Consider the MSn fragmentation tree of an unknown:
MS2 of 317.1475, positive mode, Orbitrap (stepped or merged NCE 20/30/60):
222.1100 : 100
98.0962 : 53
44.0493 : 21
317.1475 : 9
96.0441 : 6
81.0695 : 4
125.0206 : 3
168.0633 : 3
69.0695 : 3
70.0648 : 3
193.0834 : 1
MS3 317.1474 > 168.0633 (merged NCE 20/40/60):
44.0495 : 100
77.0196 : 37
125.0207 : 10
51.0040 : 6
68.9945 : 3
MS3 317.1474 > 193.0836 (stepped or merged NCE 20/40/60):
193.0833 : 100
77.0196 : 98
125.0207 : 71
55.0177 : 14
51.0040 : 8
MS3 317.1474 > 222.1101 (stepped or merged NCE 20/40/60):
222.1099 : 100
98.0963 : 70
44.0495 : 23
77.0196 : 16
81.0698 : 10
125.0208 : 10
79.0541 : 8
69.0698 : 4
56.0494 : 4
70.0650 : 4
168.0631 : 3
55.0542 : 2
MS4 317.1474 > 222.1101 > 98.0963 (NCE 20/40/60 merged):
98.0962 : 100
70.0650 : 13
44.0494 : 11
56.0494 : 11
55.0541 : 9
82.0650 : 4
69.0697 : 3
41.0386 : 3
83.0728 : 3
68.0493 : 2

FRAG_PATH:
C15H20F3N2O2+ -(C9H11NO)-> C6H9F3NO+
C15H20F3N2O2+ -(C6H8N2O)-> C9H12F3O+
C15H20F3N2O2+ -(C5H5NO)-> C10H15F3NO+ -(C4H3F3O)-> C6H12N+
1. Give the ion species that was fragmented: [M+H]+
2. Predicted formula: C15H19F3N2O2
3. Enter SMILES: O=C(CCC(F)(F)F)N1CCCC(COc2ccncc2)C1
